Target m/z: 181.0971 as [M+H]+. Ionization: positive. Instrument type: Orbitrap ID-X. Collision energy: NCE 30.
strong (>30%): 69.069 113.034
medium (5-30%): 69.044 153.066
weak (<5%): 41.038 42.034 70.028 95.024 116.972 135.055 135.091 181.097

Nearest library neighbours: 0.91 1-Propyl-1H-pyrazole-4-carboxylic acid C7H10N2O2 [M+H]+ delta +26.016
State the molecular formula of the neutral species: C9H12N2O2
Give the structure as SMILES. O=C(O)c1cnn(C2CCCC2)c1
Identify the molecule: 1-cyclopentyl-1H-pyrazole-4-carboxylic acid
